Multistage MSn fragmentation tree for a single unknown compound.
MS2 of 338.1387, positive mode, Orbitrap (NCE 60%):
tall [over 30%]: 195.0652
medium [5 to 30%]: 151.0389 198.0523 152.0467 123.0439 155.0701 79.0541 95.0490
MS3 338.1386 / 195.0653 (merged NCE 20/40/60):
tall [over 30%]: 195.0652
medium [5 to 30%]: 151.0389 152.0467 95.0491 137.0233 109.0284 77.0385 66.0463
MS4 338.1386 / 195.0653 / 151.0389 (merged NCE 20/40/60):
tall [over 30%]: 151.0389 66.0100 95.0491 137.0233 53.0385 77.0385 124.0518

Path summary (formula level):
C20H20NO4+, minus C10H9N gives C10H11O4+, minus C2H4O gives C8H7O3+
Q: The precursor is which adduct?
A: [M+H]+
Q: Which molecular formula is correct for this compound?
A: C20H19NO4
Q: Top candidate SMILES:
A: COc1cc(OC)c(C(=O)Nc2cccc3ccccc23)cc1OC
